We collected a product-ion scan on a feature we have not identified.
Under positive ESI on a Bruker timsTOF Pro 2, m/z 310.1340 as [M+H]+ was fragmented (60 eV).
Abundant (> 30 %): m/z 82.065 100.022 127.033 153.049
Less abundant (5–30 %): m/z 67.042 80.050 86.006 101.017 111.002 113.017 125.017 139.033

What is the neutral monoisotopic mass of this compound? 309.1259
Precursor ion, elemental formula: C13H20N5O2S+
Main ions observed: 153.049 C7H9N2S+; 127.033 C5H7N2S+; 101.017 C3H5N2S+; 82.065 C5H8N+; 80.050 C5H6N+
Note: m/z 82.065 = C5H8N+
Fragment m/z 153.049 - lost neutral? C6H11N3O2
Based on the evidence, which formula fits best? C13H19N5O2S
double_bond_equivalents: 7
Groups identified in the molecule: methoxy, tertiary amine, piperazine, thiazole
SMILES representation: COCCc1noc(CN2CCN(c3nccs3)CC2)n1
Identify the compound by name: 1-{[3-(2-methoxyethyl)-1,2,4-oxadiazol-5-yl]methyl}-4-(1,3-thiazol-2-yl)piperazine
